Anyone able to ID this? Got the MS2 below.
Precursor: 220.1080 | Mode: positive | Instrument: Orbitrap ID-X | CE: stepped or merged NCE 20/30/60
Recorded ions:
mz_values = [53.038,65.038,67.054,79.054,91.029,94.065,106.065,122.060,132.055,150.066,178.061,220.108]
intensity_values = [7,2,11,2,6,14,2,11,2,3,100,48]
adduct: [M+H]+
formula: C11H13N3O2
name: 1-Isopropyl-6-methyl-1H-pyrazolo[3,4-b]pyridine-4-carboxylic acid
smiles: Cc1cc(C(=O)O)c2cnn(C(C)C)c2n1
